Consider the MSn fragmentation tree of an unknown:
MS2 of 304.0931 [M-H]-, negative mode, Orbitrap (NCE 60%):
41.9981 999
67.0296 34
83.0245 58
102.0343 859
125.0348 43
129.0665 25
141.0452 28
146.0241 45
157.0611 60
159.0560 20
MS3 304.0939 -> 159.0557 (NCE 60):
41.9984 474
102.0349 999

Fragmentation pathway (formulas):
C14H14N3O5- -(C5H7NO4)-> C9H7N2O-
Formula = C14H15N3O5
Smiles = COCCNC(=O)Cn1nc(C(=O)O)c2ccccc2c1=O
